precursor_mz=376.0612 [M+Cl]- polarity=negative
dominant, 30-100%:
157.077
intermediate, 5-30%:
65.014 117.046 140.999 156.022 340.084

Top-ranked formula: C18H16ClN3O2. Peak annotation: 340.084 C18H15ClN3O2-; 157.077 C10H9N2-; 156.022 C7H7ClNO-; 117.046 C7H5N2-. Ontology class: Organoheterocyclic compounds / Quinolines and derivatives. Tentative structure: C(=O)(Nc1cc(Cl)ccc1OC)Nc1cc(C)nc2ccccc12. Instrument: Orbitrap ID-X, MSn scans merged into one pseudo-MS2. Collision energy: stepped or merged NCE 15/20/40/60.
